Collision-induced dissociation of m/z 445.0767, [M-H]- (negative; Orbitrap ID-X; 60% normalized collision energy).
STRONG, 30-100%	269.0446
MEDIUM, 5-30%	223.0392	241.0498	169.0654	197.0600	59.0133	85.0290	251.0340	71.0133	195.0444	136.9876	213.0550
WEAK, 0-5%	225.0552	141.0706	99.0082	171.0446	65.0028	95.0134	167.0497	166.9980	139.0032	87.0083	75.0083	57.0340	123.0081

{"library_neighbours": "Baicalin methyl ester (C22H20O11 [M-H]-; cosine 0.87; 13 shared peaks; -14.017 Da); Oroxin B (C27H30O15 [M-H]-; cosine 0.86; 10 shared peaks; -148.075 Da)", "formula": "C21H18O11", "neutral_losses": "C6H8O6 (an anhydro-hexuronic acid) to 269.0446", "np_class": "Shikimates and Phenylpropanoids; Flavonoids", "smiles": "O=C(O)C1OC(Oc2cc3oc(-c4ccccc4)cc(=O)c3c(O)c2O)C(O)C(O)C1O", "name": "Baicalin"}
